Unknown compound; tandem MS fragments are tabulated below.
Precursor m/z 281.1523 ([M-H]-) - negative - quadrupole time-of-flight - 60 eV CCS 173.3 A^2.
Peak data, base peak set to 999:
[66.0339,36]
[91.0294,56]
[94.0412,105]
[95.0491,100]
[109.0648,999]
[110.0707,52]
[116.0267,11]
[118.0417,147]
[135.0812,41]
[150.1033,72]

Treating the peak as [M-H]- leaves a neutral of 281.1523 + 1.0073 = 282.1596 Da.
At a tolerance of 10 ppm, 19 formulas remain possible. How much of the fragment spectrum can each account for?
C15H18N6 +1.0 ppm, 97%
C12H19FN6O -3.1 ppm, 97%
C14H23ClN4 -5.5 ppm, 96%
C9H20F2N6O2 -7.1 ppm, 73%
Candidate C15H18N6 preferred (+1.0 ppm, RDBE 10); candidates such as C12H19FN6O achieve the same coverage only with more heteroatom kinds.
Fragment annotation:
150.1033 C8H12N3-, loss of C7H5N3
135.0812 C7H9N3-, loss of C8H8N3
118.0417 C6H4N3-, loss of C9H13N3
109.0648 C5H7N3-, loss of C10H10N3
95.0491 C4H5N3-, loss of C11H12N3
94.0412 C4H4N3-, loss of C11H13N3
91.0294 C5H3N2-, loss of C10H14N4
Fragmentation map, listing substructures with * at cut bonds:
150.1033 *C1CCc2nnc(CC)n2C1
118.0417 *Nc1ccc(C#N)cn1
95.0491 *c1nnc(CC)n1*
94.0412 *c1nnc(CC)n1*
Formula C15H18N6 - structure CCc1nnc2n1CC(CNc1ccc(C#N)cn1)CC2.
